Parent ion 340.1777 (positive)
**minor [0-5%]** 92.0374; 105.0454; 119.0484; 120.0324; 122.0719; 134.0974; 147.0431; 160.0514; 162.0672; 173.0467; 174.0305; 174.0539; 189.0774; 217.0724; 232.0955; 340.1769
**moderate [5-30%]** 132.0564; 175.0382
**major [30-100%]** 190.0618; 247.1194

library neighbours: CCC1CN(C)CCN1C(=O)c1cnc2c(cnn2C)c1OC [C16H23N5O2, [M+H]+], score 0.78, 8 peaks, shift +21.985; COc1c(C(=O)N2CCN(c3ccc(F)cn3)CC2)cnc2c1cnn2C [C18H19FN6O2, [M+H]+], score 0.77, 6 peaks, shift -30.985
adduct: [M+H]+
neutral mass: 339.1695
candidate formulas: C15H22FN5O3 (-0.7 ppm), C18H21N5O2 (+2.6 ppm), C10H25N7O4S (+4.6 ppm), C13H21F4N5O (+6.5 ppm), C15H31ClNO3P (-7.6 ppm); 33 CHNOPSFCl formulas within 10 ppm
formula: C18H21N5O2
fragments: 247.1194 C12H15N4O2+; 190.0618 C9H8N3O2+; 189.0774 C9H9N4O+; 175.0382 C8H5N3O2+; 132.0564 C7H6N3+
smiles: COc1c(C(=O)NC(C)CNc2ccccc2)cnc2c1cnn2C
instrument: Bruker timsTOF Pro 2
collision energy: stepped 20/40/60 eV
ccs: 185.2
